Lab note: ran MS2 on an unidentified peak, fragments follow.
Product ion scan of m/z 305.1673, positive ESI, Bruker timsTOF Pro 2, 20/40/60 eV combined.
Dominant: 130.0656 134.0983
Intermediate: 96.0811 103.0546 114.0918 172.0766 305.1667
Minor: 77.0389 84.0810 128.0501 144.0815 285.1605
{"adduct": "[M+H]+", "formula": "C17H21FN2O2", "smiles": "O=C(CCc1ccc2[nH]ccc2c1)N1CCCC(F)(CO)C1"}
